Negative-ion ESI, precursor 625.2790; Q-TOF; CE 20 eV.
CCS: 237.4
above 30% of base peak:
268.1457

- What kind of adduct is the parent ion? [2M-H]-
- Formula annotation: C17H19N3O3
- Main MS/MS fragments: 268.1457 C16H18N3O-
- Give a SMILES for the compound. O=C(O)Cc1ccc(C(=O)NC2CCCC2n2ccnc2)cc1
